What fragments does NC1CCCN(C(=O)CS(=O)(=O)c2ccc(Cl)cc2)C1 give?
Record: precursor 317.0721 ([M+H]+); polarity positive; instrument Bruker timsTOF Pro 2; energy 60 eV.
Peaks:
intense (>30%): 84.081 [C5H10N+], 111.000 [C6H4Cl+]
moderate (5-30%): 82.065 [C5H8N+], 75.024 [C6H3+], 68.050 [C4H6N+], 83.072 [C5H9N+], 110.061 [C6H8NO+], 139.006
faint (<5%): 74.015 [C6H2+], 96.081 [C6H10N+], 67.054 [C5H7+], 174.962 [C6H4ClO2S+]
